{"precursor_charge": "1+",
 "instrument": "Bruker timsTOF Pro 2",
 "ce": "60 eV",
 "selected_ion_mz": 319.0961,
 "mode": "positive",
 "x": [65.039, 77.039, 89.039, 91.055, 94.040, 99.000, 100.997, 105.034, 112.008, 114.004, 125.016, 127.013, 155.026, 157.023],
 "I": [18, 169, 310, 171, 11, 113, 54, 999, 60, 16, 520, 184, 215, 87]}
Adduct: [M+H]+
Neutral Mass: 318.0884
Candidate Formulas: C15H15ClN4O2 (+1.5 ppm), C11H23ClO6S (-4.9 ppm), C8H11F5N6O2 (+7.7 ppm), C13H14ClF3N4 (+9.2 ppm); 77 CHNOPSFCl formulas within 10 ppm
Formula: C15H15ClN4O2
Fragments: 155.026 C8H8ClO+, 125.016 C7H6Cl+, 105.034 C7H5O+, 91.055 C7H7+, 89.039 C7H5+
Smiles: CCn1ncc2c(=O)n(Cc3cccc(OC)c3Cl)cnc21
